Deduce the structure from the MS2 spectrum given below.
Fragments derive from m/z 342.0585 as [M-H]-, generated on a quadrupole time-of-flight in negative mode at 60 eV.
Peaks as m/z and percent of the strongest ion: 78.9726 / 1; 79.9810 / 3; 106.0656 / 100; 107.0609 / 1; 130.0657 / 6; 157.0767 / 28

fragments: 157.0767 C10H9N2-
formula: C13H17N3O4S2
groups: sulfone, sulfonamide, benzene ring, imidazole
smiles: Cc1cccc(-n2ccnc2S(=O)(=O)CCCS(N)(=O)=O)c1
